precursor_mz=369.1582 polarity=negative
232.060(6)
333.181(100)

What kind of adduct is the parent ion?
[M+Cl]-
Formula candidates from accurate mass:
C13H27ClN6O2 (+1.2 ppm), C18H26N2O4 (-1.4 ppm), C12H27N6O3P (+1.7 ppm), C11H23F5N6 (-4.9 ppm); 14 CHNOPSFCl formulas within 5 ppm
Neutral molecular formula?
C18H26N2O4
Identify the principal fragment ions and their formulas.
333.181 C18H25N2O4-; 232.060 C12H10NO4-
So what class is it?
Amino acids, peptides, and analogues
Please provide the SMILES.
CCCN(CCC)C(=O)C(CCC(=O)O)NC(=O)c1ccccc1
Any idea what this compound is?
proglumide
Instrument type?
Orbitrap ID-X
CE:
NCE 20%
